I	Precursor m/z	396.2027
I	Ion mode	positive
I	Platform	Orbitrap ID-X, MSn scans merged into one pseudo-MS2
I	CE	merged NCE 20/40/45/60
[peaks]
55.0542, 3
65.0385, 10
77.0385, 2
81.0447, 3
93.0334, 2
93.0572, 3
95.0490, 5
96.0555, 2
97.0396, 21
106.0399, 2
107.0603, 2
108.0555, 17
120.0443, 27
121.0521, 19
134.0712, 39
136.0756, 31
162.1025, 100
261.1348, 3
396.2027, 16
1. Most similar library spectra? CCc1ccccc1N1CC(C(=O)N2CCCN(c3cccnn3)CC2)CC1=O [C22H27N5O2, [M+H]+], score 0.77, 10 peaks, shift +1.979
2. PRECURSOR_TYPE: [M+H]+
3. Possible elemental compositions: C21H25N5O3 (-0.8 ppm), C18H34FNO3S2 (-2.5 ppm), C18H32ClF2N3S (-4.9 ppm); 32 CHNOPSFCl formulas within 5 ppm
4. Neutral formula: C21H25N5O3
5. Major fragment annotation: 162.1025 C9H12N3+; 136.0756 C8H10NO+; 134.0712 C7H8N3+; 120.0443 C7H6NO+; 97.0396 C4H5N2O+
6. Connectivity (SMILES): COc1ccccc1N1CC(C(=O)NC2CCCN(c3ncccn3)C2)CC1=O
